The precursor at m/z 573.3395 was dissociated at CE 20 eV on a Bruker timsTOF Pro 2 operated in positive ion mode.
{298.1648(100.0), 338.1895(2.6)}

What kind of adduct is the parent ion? [2M+Na]+
Candidate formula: C14H21N5O
